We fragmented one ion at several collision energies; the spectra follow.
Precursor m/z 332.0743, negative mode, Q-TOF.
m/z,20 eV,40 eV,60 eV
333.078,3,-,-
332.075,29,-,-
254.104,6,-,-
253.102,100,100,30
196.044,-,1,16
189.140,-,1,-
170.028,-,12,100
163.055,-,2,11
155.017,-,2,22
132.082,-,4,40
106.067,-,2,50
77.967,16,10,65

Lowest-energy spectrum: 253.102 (C12H17N2O2S-) on top. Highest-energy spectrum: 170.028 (C7H8NO2S-) on top.
Question: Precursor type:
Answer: [M-H]-
Question: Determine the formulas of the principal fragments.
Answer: 253.102 C12H17N2O2S-, 196.044 C9H10NO2S-, 170.028 C7H8NO2S-, 163.055 C5H11N2O2S-, 155.017 C7H7O2S-, 77.967 NO2S-
Question: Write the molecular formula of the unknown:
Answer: C12H19N3O4S2
Question: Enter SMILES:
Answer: Cc1ccc(S(=O)(=O)NC2CCN(S(N)(=O)=O)CC2)cc1
